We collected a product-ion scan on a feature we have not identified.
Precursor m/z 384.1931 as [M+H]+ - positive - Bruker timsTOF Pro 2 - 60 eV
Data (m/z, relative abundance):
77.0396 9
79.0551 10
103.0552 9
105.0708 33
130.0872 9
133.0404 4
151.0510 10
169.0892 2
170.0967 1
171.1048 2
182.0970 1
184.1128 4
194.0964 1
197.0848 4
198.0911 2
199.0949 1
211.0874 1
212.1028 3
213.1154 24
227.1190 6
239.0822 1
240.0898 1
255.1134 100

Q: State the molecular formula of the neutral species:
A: C21H25N3O4
Q: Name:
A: N-{[2-(2,3-dimethylphenoxy)pyridin-4-yl]methyl}-3,9-dioxa-7-azabicyclo[3.3.1]nonane-7-carboxamide
Q: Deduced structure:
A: Cc1cccc(Oc2cc(CNC(=O)N3CC4COCC(C3)O4)ccn2)c1C
